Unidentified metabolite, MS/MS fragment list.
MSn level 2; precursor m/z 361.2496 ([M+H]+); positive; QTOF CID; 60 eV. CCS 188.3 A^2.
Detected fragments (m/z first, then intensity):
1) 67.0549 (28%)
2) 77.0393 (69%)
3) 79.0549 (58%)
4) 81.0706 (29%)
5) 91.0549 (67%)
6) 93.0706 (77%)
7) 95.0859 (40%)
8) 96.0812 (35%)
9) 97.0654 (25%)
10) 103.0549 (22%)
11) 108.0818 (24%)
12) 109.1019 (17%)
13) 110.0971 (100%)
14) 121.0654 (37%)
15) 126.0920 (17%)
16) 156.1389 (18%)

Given [M+H]+, one obtains M = 361.2496 - 1.0073 = 360.2423 Da.
A 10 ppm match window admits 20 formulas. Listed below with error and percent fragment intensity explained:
C14H32N8OS +1.0 ppm, 97%
C21H32N2O3 +2.9 ppm, 100%
C15H33N6O2P +5.7 ppm, 97%
Formula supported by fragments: C21H32N2O3, +2.9 ppm, RDBE 7.
Peak-by-peak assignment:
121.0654 C8H9O+, loss of C13H24N2O2
110.0971 C7H12N+, loss of C14H21NO3
95.0859 C7H11+, loss of C14H22N2O3
93.0706 C7H9+, loss of C14H24N2O3
91.0549 C7H7+, loss of C14H26N2O3; benzyl/tropylium
79.0549 C6H7+, loss of C15H26N2O3
77.0393 C6H5+, loss of C15H28N2O3; phenyl
Each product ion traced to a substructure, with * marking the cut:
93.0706 *Cc1cccc(*)c1
91.0549 *Cc1cccc(*)c1
79.0549 *c1cccc(*)c1
77.0393 *c1cccc(*)c1
All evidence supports C21H32N2O3 with the connectivity CCCOc1cccc(CCNC(=O)N2CCCC3(CCOCC3)C2)c1.
